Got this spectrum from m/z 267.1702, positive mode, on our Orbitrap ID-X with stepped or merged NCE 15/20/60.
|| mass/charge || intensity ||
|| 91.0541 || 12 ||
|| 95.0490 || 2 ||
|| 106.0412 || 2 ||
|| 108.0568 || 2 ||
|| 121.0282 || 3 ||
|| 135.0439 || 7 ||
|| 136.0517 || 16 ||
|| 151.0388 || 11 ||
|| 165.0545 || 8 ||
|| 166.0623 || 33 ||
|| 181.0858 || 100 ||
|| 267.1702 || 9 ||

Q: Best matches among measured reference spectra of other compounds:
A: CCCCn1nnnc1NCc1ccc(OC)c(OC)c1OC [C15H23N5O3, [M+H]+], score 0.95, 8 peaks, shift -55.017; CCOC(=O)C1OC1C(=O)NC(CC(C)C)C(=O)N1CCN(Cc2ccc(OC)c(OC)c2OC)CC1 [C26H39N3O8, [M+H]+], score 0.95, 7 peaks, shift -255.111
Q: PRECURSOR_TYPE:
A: [M+H]+
Q: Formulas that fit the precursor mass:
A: C12H24F2N2S (+0.4 ppm), C14H22N2O3 (-0.4 ppm), C9H23ClN6O (+2.8 ppm), C11H23FN2O4 (-4.7 ppm); 6 CHNOPSFCl formulas within 5 ppm
Q: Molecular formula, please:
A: C14H22N2O3
Q: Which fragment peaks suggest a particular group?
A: 91.0541 = benzyl/tropylium
Q: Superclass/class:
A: Phenylmethylamines
Q: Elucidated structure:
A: O(C)c1c(CN2CCNCC2)ccc(OC)c1OC
Q: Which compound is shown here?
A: Trimetazidine
